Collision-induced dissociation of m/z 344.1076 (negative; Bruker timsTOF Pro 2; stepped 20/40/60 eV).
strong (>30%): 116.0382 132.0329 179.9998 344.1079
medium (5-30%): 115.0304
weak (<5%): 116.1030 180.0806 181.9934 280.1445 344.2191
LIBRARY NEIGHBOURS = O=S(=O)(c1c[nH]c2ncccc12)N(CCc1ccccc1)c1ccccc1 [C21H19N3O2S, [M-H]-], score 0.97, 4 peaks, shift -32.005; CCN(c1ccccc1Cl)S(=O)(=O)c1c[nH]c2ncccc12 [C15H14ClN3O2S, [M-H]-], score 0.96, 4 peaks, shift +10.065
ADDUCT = [M-H]-
FORMULA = C17H19N3O3S
FRAGMENTS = 179.9998 C7H4N2O2S-, 116.0382 C7H4N2-, 115.0304 C7H3N2-
SMILES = CC(C)CN(c1cccc(O)c1)S(=O)(=O)c1c[nH]c2ncccc12
